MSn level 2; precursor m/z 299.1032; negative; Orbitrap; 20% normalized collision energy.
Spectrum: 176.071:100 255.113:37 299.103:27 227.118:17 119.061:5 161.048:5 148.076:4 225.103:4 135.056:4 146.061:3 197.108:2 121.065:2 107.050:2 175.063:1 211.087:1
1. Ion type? [M-H]-
2. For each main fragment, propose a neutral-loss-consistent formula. 255.113 C15H15N2O2-, 227.118 C14H15N2O-, 176.071 C10H10NO2-, 161.048 C9H7NO2-, 119.061 C7H7N2-
3. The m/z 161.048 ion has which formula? C9H7NO2-
4. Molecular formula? C16H16N2O4
5. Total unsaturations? 10
6. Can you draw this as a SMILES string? COc1cccc(CN(C)C(=O)c2ccc(C(=O)O)cn2)c1
